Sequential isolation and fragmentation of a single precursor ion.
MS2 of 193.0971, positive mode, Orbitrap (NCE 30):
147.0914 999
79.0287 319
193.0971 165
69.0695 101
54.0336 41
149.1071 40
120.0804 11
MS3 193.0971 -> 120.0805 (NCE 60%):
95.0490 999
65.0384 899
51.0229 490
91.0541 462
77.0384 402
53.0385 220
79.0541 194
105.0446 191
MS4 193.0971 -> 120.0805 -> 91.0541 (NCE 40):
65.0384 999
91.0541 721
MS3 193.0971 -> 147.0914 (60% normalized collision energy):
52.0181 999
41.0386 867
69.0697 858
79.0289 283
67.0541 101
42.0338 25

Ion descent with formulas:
C10H13N2O2+ -(CH2O2)-> C9H11N2+
{"adduct": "[M+H]+", "formula": "C10H12N2O2", "smiles": "C(=O)(O)c1ccnc(C2CCCC2)n1"}
